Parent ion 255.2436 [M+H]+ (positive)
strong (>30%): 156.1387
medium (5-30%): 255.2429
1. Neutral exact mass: 254.2358
2. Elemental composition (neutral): C15H30N2O
3. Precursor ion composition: C15H31N2O+
4. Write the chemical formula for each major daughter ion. 156.1387 C9H18NO+
5. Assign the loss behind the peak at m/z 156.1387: C6H13N
6. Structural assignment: CC(O)CN1CCC(CNCC2CCCC2)CC1
7. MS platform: Bruker timsTOF Pro 2
8. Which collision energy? 20 eV
9. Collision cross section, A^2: 162.6
